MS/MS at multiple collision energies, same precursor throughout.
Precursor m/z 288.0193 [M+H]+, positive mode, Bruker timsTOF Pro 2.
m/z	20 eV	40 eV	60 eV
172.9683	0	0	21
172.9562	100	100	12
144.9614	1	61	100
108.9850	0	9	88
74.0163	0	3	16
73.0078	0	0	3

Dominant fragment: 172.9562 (C7H3Cl2O+) at low energy, 144.9614 (C6H3Cl2+) at high energy.
Fragments: 172.9562 C7H3Cl2O+; 144.9614 C6H3Cl2+; 108.9850 C6H2Cl+; 74.0163 C6H2+
Formula: C12H11Cl2NO3
Smiles: O=C(O)CN(C(=O)c1cccc(Cl)c1Cl)C1CC1
